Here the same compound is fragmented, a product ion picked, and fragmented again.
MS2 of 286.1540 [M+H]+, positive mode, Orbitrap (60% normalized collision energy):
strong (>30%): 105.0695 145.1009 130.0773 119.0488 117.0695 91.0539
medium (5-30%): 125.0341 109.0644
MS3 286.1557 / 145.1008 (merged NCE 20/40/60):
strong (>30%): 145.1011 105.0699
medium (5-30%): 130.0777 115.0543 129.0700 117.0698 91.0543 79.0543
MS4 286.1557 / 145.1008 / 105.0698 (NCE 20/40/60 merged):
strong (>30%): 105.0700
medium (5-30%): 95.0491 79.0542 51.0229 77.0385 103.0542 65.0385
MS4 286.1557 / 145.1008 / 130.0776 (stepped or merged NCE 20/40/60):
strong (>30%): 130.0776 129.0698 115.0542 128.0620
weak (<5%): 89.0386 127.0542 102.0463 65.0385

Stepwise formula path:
C16H20N3O2+, minus C5H7N3O2 gives C11H13+, minus C3H4 gives C8H9+
C16H20N3O2+, minus C5H7N3O2 gives C11H13+, minus CH3 gives C10H10+
- What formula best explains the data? C16H19N3O2
- Can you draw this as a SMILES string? Cc1cc(NC(=O)N2CCC(c3ccccc3C)C2)no1
